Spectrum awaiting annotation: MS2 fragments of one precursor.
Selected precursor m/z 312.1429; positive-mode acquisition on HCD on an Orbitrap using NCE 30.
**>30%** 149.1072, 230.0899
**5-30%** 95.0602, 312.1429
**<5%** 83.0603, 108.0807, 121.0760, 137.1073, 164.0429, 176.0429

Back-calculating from [M+H]+, 312.1429 - 1.0073 yields a neutral mass of 311.1356 Da.
5 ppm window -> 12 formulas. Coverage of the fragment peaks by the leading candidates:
C14H16F3N5 -0.5 ppm, 100%
C9H22N5O5P -0.7 ppm, 32%
C9H22FN7S2 -1.9 ppm, 32%
C11H17F4N5O -4.2 ppm, 77%
C11H17N7O4 +4.6 ppm, 74%
Preferred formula C14H16F3N5 -- -0.5 ppm, RDBE 8, strongest fragment support.
The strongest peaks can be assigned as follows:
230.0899 C10H11F3N3+, loss of C4H6N2
176.0429 C6H5F3N3+, loss of C8H12N2
149.1072 C9H13N2+, loss of C5H4F3N3
95.0602 C5H7N2+, loss of C9H10F3N3
Annotated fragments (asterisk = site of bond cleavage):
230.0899 *C1CCCCN1c1cc(C(F)(F)F)ncn1
176.0429 *CN(*)c1cc(C(F)(F)F)ncn1
149.1072 *CCCCC(*)c1cnn(C)c1
95.0602 *C(*)c1cnn(C)c1
Identified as FC(F)(F)c1cc(N2CCCCC2c2cnn(C)c2)ncn1 (molecular formula C14H16F3N5).
Can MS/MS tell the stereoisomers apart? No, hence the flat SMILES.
